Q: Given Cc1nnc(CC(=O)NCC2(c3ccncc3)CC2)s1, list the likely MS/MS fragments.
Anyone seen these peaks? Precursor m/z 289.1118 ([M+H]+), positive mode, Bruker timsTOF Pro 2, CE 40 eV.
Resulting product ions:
S (> 30 %): 132.0808 [C9H10N+],175.0869 [C10H11N2O+],130.0653 [C9H8N+],117.0572 [C8H7N+]
M (5–30 %): 119.0728 [C8H9N+],141.0119 [C5H5N2OS+],118.0649 [C8H8N+],113.0167 [C4H5N2S+],104.0502 [C7H6N+],158.0392 [C5H8N3OS+]
W (≤ 5 %): 149.1074 [C9H13N2+],115.0325 [C4H7N2S+],105.0699,120.0804 [C8H10N+],103.0552 [C8H7+],93.0575 [C6H7N+]
